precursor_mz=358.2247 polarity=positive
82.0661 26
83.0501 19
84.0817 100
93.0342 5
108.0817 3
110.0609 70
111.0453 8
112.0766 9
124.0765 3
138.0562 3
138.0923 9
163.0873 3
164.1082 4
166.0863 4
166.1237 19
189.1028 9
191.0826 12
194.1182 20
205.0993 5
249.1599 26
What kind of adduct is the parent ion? [M+H]+. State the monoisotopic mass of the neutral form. 357.2165. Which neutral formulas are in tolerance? C17H32N3O3P (-2.0 ppm), C19H27N5O2 (+2.7 ppm), C16H31N5O2S (-6.8 ppm), C12H32FN7S2 (+8.3 ppm), C12H32N5O5P (+9.3 ppm); 29 CHNOPSFCl formulas within 10 ppm. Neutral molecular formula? C19H27N5O2. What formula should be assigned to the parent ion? C19H28N5O2+. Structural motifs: amide, pyrrolidine. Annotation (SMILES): n1oc(CC)c(CC(=O)N2CCCC2Cn2cc(C3CC3)nn2)c1CC. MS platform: Bruker timsTOF Pro 2. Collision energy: 60 eV. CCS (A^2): 177.8.
